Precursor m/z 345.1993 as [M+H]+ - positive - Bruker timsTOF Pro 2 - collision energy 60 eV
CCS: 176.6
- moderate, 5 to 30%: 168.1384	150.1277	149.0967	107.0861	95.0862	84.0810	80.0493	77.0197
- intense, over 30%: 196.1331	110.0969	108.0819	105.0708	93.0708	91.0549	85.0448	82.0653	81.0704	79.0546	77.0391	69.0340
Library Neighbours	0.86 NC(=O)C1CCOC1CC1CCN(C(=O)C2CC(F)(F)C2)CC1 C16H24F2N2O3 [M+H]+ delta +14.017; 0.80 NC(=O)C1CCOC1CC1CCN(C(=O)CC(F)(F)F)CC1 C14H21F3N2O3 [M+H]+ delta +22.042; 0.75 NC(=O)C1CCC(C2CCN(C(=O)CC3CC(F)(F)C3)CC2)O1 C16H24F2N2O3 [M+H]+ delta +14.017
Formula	C17H26F2N2O3
Diagnostic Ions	84.0810 = tetrahydropyridinium (piperidine type)
Smiles	NC(=O)C1CCOC1CC1CCN(C(=O)CC2CC(F)(F)C2)CC1
